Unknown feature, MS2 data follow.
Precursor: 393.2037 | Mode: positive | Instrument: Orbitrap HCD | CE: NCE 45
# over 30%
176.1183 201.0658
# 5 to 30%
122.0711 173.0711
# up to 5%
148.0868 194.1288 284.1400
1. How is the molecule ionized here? [M+H]+
2. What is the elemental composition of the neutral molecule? C21H24N6O2
3. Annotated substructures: amide; aniline nitrogen; benzene ring; piperidine; imidazole
4. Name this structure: 4-(5-methyl-2-oxo-2,3-dihydro-1H-imidazol-1-yl)-N-[1-(6-methylpyridazin-3-yl)piperidin-3-yl]benzamide
5. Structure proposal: c1(=O)[nH]cc(C)n1-c1ccc(C(=O)NC2CCCN(c3ccc(C)nn3)C2)cc1
